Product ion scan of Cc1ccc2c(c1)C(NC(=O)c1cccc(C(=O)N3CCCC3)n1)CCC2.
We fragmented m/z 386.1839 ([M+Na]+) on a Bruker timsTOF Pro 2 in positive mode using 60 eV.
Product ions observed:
+ (up to 5%) at m/z 103.055 [C8H7+],105.076,127.054 [C10H7+],192.136.
++ (5 to 30%) at m/z 91.054 [C7H7+],105.070 [C8H9+],117.070 [C9H9+],128.062 [C10H8+],129.070 [C10H9+],136.087,143.085 [C11H11+],190.135 [C11H16N3+],233.140.
+++ (over 30%) at m/z 130.078 [C10H10+],145.103 [C11H13+].
CCS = 278.0
